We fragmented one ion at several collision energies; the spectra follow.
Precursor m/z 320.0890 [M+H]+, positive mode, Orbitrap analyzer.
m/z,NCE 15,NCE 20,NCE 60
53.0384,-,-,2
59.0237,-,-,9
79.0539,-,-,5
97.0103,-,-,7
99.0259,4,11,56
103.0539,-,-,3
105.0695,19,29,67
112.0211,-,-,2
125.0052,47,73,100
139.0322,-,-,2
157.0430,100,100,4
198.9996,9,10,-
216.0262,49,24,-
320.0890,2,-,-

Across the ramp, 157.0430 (C6H9N2OS+) is the base peak at the low end and 125.0052 (C6H5OS+) at the high end.
Annotated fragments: 216.0262 C7H10N3OS2+; 157.0430 C6H9N2OS+; 125.0052 C6H5OS+; 105.0695 C8H9+; 99.0259 C5H7S+. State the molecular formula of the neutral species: C15H17N3OS2. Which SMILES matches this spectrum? s1cc(C(=O)NNC(=S)NC(C)c2ccccc2)cc1C. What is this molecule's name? 2-[(5-methyl-3-thienyl)carbonyl]-N-(1-phenylethyl)hydrazinecarbothioamide.
